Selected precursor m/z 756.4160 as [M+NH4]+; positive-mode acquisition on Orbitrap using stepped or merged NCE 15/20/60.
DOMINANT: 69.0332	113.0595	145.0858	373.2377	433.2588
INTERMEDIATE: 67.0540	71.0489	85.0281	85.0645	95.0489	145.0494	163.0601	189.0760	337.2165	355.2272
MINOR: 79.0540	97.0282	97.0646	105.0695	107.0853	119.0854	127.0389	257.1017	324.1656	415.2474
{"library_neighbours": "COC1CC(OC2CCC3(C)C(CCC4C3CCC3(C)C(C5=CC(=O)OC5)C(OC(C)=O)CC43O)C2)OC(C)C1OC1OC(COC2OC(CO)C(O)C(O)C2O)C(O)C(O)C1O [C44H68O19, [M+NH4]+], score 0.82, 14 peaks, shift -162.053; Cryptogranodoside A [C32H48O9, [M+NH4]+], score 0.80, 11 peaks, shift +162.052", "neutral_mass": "738.3827", "formula": "C38H58O14", "class": "Lipids and lipid-like molecules > Steroids and steroid derivatives > Steroid lactones", "np_class": "Terpenoids; Steroids; Cardenolides", "smiles": "COC1CC(OC2CCC3(C)C(CCC4C3CCC3(C)C(C5=CC(=O)OC5)C(OC(C)=O)CC43O)C2)OC(C)C1OC1OC(CO)C(O)C(O)C1O", "name": "Urechitoxin"}
